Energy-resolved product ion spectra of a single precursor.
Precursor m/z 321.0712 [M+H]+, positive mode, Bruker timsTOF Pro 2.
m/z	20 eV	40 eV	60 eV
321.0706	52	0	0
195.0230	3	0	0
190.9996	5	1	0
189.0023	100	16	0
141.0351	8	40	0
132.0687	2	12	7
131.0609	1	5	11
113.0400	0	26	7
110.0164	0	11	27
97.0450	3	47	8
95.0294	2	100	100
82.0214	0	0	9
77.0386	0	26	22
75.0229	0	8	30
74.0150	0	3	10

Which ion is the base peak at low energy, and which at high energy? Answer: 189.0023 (C7H6FO3S+) and 95.0294 (C6H4F+), respectively.
MS2 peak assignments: 189.0023 C7H6FO3S+; 132.0687 C8H8N2+; 131.0609 C8H7N2+; 113.0400 C6H6FO+; 110.0164 C6H3FO+; 97.0450 C6H6F+; 95.0294 C6H4F+; 77.0386 C6H5+. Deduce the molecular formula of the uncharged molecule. C15H13FN2O3S. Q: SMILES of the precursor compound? COc1cc(F)ccc1S(=O)(=O)n1c(C)nc2ccccc21.
